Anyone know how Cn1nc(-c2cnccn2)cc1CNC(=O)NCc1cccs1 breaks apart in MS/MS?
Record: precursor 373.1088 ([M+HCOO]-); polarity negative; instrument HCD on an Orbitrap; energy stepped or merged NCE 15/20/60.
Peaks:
mass/charge  Intensity
44.9977      100
54.0343      4
82.9954      10
112.0222     3
132.0559     4
159.0667     4
327.1033     71
373.1095     3
